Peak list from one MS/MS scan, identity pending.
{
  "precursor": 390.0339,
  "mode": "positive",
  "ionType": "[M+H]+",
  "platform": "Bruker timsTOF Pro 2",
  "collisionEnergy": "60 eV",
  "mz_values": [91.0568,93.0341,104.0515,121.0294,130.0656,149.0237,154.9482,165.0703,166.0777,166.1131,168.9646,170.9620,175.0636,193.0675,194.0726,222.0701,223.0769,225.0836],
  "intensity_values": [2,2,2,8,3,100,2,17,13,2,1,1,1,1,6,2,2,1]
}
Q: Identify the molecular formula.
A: C18H16BrNO4
Q: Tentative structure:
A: O=C(c1cccc2c1OCO2)N1CCOC(c2ccc(Br)cc2)C1
